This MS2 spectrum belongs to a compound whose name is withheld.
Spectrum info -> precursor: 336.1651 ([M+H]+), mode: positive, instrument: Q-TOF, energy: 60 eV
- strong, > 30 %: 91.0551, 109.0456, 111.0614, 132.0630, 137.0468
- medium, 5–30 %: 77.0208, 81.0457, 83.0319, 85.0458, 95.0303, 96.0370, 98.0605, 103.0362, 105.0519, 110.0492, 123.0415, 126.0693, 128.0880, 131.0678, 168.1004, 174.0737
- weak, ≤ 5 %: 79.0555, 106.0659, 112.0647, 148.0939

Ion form [M+H]+; neutral M computed as 336.1651 - 1.0073 = 335.1578.
10 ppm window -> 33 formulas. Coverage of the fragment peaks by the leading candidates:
C14H24F2N3O2P +1.2 ppm, 100%
C13H20F3N5O2 +2.7 ppm, 100%
C13H23F2N5OS -3.9 ppm, 100%
C16H19F2N5O +6.1 ppm, 100%
C12H22FN5O5 -8.0 ppm, 98%
Fragment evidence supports C13H20F3N5O2 and C16H19F2N5O equally; accepted formula C13H20F3N5O2 at +2.7 ppm with RDBE 5.
Fragment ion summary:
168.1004 C7H13F3N+, loss of C6H8N4O2
132.0630 C6H8F2N+, loss of C7H13FN4O2
131.0678 C7H9F2+, loss of C6H12FN5O2
105.0519 C5H7F2+, loss of C8H14FN5O2
103.0362 C5H5F2+, loss of C8H16FN5O2
The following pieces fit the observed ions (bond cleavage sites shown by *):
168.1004 *N1CCCC(C(F)(F)F)C1C
Annotation: COCc1nnc(CNC(=O)N2CCCC(C(F)(F)F)C2C)[nH]1, C13H20F3N5O2
Stereochemistry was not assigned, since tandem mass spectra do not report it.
